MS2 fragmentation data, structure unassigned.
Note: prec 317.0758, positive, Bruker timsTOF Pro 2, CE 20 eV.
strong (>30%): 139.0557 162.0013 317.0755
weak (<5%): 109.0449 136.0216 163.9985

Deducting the [M+H]+ adduct from the precursor gives 317.0758 - 1.0073 = 316.0685 Da.
Elemental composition C16H13FN2O2S (+1.1 ppm, RDBE 11), picked from 74 formulas within 10 ppm.
Peak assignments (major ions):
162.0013 C8H4NOS+, loss of C8H10FNO
139.0557 C8H8FO+, loss of C8H6N2OS
Explained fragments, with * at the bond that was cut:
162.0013 *C(=O)c1ccc2ncsc2c1
139.0557 *Cc1cc(F)cc(OC)c1
Compound: COc1cc(F)cc(CNC(=O)c2ccc3ncsc3c2)c1; Formula: C16H13FN2O2S
